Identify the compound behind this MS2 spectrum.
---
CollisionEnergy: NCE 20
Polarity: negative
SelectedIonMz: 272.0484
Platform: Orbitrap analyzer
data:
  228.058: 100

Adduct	[M-H]-
Neutral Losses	CO2 (carbon dioxide) to 228.058
Formula	C15H12ClNO2
Name	carprofen
Smiles	CC(C(=O)O)c1ccc2c(c1)[nH]c1ccc(Cl)cc12
